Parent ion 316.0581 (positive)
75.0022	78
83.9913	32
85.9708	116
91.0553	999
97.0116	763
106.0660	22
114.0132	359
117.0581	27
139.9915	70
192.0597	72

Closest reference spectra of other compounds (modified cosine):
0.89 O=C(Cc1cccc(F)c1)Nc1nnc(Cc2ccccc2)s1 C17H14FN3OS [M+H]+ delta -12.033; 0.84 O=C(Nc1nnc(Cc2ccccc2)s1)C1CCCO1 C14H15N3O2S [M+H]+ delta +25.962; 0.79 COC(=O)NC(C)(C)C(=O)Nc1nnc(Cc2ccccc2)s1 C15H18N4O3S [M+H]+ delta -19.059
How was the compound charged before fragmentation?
[M+H]+
If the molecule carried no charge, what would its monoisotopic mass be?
315.0500
What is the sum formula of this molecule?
C15H13N3OS2
Best-matching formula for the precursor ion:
C15H14N3OS2+
Major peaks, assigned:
192.0597 C9H10N3S+; 139.9915 C4H2N3OS+; 114.0132 C3H4N3S+; 97.0116 C5H5S+; 91.0553 C7H7+
Diagnostic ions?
91.0553 = benzyl/tropylium
Resolved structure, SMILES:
O=C(Cc1cccs1)Nc1nnc(Cc2ccccc2)s1
Instrument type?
Bruker timsTOF Pro 2
CE:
60 eV
CCS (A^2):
174.4
